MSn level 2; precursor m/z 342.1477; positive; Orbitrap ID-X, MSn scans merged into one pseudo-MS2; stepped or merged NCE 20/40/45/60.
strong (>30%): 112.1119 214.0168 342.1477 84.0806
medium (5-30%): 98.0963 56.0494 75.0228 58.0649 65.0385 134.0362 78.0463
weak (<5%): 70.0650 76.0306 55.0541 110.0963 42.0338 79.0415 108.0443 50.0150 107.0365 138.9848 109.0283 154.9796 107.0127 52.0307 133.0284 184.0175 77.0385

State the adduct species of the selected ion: [M+H]+. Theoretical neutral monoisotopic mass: 341.1409. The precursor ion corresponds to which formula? C15H24N3O4S+. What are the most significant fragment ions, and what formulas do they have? 214.0168 C8H8NO4S+; 112.1119 C7H14N+; 84.0806 C5H10N+. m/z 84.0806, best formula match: C5H10N+. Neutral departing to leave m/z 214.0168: C7H16N2. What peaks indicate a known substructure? 70.0650 = pyrrolinium (proline/pyrrolidine immonium). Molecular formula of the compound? C15H23N3O4S. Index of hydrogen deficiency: 6. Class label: Benzenesulfonamides. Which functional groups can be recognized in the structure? amide, methoxy, tertiary amine, sulfonamide, benzene ring, pyrrolidine. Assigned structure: CCN1CCCC1CNC(=O)c1cc(S(N)(=O)=O)ccc1OC. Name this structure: Levosulpiride.
